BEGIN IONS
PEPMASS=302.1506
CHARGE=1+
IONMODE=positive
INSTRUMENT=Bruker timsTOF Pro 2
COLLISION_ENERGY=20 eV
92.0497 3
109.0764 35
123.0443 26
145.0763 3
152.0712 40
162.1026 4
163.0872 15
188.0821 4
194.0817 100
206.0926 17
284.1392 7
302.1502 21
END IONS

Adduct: [M+H]+
Fragments: 206.0926 C10H12N3O2+; 194.0817 C10H12NO3+; 152.0712 C8H10NO2+; 123.0443 C7H7O2+; 109.0764 C6H9N2+
Formula: C16H19N3O3
Rdbe: 9
Smiles: Cc1cc(C)c(C(=O)NCCC(=O)NCc2ccccn2)o1
Name: 3-[(3,5-dimethylfuran-2-yl)formamido]-N-[(pyridin-2-yl)methyl]propanamide
